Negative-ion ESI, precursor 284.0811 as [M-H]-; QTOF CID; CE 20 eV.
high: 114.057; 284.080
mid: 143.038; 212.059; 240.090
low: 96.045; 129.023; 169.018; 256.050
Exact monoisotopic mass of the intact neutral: 285.0880. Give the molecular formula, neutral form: C12H16ClN3O3. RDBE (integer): 6. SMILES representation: Cc1nn(CC(=O)NC2(C(=O)O)CCC2)c(C)c1Cl. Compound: 1-[2-(4-chloro-3,5-dimethyl-1H-pyrazol-1-yl)acetamido]cyclobutane-1-carboxylic acid.
